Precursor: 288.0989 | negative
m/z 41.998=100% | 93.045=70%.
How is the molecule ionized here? [M-H]-
Give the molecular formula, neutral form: C14H15N3O4
Which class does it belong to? Amino acids, peptides, and analogues
SMILES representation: O=C(NC(Cc1cnc[nH]1)C(=O)O)OCc1ccccc1
Known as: Z-His-OH
Instrument: Orbitrap ID-X
Energy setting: NCE 60%
